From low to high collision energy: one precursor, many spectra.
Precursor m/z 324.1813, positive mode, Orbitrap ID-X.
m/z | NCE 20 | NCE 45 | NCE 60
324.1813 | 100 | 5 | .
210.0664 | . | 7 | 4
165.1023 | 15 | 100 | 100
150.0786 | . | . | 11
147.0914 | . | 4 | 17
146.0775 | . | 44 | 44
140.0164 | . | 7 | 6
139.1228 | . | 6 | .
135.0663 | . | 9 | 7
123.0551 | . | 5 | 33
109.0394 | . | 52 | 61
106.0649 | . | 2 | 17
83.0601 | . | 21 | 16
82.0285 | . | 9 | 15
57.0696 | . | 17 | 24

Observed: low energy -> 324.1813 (C18H22N5O+) base peak; high energy -> 165.1023 (C9H13N2O+) base peak.
{"adduct": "[M+H]+", "fragments": "165.1023 C9H13N2O+; 150.0786 C8H10N2O+; 147.0914 C9H11N2+; 109.0394 C5H5N2O+; 106.0649 C7H8N+; 83.0601 C4H7N2+; 57.0696 C4H9+", "formula": "C18H21N5O", "smiles": "Cn1cc(C(=O)Nc2cccc(-c3cn[nH]c3)c2)c(C(C)(C)C)n1"}
